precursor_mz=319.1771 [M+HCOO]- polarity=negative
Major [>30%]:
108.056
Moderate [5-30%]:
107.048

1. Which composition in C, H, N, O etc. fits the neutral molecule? C15H22N4O
2. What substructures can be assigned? amide
3. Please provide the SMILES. O=C(NCCn1cnnc1C1CC1)C1CC12CCCC2
4. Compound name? N-[2-(3-cyclopropyl-4H-1,2,4-triazol-4-yl)ethyl]spiro[2.4]heptane-1-carboxamide
5. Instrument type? Bruker timsTOF Pro 2
6. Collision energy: 60 eV
7. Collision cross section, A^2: 180.0
